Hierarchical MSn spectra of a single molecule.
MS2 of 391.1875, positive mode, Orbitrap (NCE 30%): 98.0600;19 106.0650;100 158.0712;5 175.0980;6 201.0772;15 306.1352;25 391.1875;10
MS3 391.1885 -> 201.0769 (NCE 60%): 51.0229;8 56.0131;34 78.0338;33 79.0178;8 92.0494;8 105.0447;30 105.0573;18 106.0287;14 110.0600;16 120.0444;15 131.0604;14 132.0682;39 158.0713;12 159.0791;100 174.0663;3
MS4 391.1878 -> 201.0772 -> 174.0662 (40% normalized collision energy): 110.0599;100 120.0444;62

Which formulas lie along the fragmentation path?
C21H23N6O2+ -(C11H14N2O)-> C10H9N4O+ -(CHN)-> C9H8N3O+
Precursor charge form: [M+H]+. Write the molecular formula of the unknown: C21H22N6O2. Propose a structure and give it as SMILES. O=C(NCc1ccc(-n2ccnc2)nc1)Nc1ccc(CN2CCCC2=O)cc1.
